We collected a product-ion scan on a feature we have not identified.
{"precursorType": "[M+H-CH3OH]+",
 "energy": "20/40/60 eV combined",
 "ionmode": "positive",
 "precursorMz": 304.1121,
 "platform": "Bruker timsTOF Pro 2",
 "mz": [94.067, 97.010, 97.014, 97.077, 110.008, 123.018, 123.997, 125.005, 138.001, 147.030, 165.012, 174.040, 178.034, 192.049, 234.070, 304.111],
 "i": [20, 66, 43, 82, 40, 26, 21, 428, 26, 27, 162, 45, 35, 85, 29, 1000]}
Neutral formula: C16H21N3O3S
Elucidated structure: COCc1ccsc1C(=O)N1CCCC1c1noc(C(C)C)n1
Annotated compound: 3-{1-[3-(methoxymethyl)thiophene-2-carbonyl]pyrrolidin-2-yl}-5-(propan-2-yl)-1,2,4-oxadiazole
